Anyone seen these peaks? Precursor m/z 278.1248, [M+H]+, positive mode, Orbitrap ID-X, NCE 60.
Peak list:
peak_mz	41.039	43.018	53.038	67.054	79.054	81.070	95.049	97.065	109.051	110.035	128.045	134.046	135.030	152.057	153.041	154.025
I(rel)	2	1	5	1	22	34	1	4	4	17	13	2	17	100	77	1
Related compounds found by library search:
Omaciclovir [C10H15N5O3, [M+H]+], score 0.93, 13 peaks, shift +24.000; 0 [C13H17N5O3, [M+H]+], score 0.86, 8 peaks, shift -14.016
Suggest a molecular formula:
C12H15N5O3
Fragment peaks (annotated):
152.057 C5H6N5O+, 135.030 C5H3N4O+, 109.051 C4H5N4+, 97.065 C6H9O+, 81.070 C6H9+, 79.054 C6H7+, 53.038 C4H5+
Which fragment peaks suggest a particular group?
152.057 = protonated guanine
List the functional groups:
alcohol; imidazole; pyrimidine
Annotation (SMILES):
C=C1C(CO)C(O)CC1n1cnc2c(=O)nc(N)[nH]c21
Name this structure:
Entecavir
